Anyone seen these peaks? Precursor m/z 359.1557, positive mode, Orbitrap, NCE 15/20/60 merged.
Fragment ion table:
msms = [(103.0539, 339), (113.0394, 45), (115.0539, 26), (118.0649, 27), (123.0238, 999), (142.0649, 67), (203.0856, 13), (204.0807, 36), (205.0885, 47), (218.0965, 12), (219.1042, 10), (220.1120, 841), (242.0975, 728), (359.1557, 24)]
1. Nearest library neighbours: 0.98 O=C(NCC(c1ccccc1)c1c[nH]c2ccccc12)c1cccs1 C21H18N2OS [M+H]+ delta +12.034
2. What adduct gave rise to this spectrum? [M+H]+
3. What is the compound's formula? C23H19FN2O
4. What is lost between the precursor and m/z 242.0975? C8H7N
5. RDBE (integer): 15
6. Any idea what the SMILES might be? O=C(NCC(c1ccccc1)c1c[nH]c2ccccc12)c1ccc(F)cc1
